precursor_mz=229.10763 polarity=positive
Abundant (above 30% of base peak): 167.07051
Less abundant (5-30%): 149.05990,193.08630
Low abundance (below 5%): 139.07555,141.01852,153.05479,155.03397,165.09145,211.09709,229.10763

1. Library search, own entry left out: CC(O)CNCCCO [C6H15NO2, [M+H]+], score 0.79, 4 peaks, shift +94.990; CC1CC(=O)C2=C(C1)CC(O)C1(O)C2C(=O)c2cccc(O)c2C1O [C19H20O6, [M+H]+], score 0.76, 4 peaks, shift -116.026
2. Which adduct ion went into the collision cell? [M+H]+
3. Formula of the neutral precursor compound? C11H16O5
4. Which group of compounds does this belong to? Pyrans / Pyranones and derivatives
5. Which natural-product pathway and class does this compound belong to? Polyketides; Cyclic polyketides; 2-pyrone derivatives
6. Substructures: alcohol, methoxy
7. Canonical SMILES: COc1cc(=O)oc(C(C)C(C)O)c1CO
8. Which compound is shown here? (7S,8R)-(-)-Chlamydospordiol
9. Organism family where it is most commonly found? Nectriaceae
10. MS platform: Orbitrap ID-X
11. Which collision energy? NCE 15
